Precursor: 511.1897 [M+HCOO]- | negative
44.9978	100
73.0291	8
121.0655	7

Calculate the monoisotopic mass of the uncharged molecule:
466.1922
Formula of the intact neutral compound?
C25H32ClFO5
Which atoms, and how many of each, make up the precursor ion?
C26H33ClFO7-
Which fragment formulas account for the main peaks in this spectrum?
121.0655 C8H9O-, 73.0291 C3H5O2-, 44.9978 CHO2-
Classification:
Pregnane steroids
Molecular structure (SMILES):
CCC(=O)OC1(C(=O)CCl)C(C)CC2C3CCC4=CC(=O)C=CC4(C)C3(F)C(O)CC21C
Chemical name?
Clobetasol propionate
Instrument:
Orbitrap ID-X
Which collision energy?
NCE 60%
